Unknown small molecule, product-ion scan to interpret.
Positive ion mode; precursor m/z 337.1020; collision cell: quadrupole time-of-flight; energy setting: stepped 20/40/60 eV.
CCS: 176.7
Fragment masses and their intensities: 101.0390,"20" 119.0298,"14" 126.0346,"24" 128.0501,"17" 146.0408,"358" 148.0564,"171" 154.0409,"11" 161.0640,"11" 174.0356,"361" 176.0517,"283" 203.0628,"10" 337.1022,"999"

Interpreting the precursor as [M+H]+ gives M = 337.1020 - 1.0073, i.e. 336.0947 Da.
Mass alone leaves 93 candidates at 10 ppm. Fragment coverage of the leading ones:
C14H11F3N6O +0.2 ppm, 100%
C16H17FN2O3S +1.0 ppm, 100%
C16H15ClF2N4 -1.8 ppm, 100%
C11H12F4N6O2 -3.2 ppm, 100%
C10H13N10O2P -4.0 ppm, 100%
Fragment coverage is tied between C16H17FN2O3S and C14H11F3N6O; the assignment is C16H17FN2O3S (+1.0 ppm, RDBE 9).
Proposed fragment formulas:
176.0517 C10H7FNO+, loss of C6H11NO2S
174.0356 C10H5FNO+, loss of C6H13NO2S
148.0564 C9H7FN+, loss of C7H11NO3S
146.0408 C9H5FN+, loss of C7H13NO3S
Which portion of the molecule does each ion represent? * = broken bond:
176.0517 *C(=O)c1cnc2ccc(F)cc2c1
174.0356 *C(=O)c1cnc2ccc(F)cc2c1
148.0564 *c1cnc2ccc(F)cc2c1
146.0408 *c1cnc2ccc(F)cc2c1
We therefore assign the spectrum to CC1CN(C(=O)c2cnc3ccc(F)cc3c2)CCS(=O)(=O)C1, a compound of formula C16H17FN2O3S.
